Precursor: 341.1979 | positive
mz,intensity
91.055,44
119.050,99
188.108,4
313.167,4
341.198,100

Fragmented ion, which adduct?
[M+H]+
What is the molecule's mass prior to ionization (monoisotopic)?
340.1899
Possible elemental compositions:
C19H24N4O2 (+2.1 ppm), C14H24F4N4O (+5.9 ppm), C14H30FN2O4P (-6.2 ppm), C12H21FN10O (+6.6 ppm), C24H24N2 (-9.8 ppm); 39 CHNOPSFCl formulas within 10 ppm
What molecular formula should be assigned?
C19H24N4O2
Elemental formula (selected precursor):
C19H25N4O2+
Q: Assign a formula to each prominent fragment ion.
313.167 C17H21N4O2+, 119.050 C8H7O+, 91.055 C7H7+
Which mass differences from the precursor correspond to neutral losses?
C2H4 (ethylene) to 313.167
Structure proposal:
CCOc1cc(N2CCN(C(=O)c3ccc(C)cc3)CC2)nc(C)n1
Instrument:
Bruker timsTOF Pro 2
Which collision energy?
stepped 20/40/60 eV
CCS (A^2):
188.3
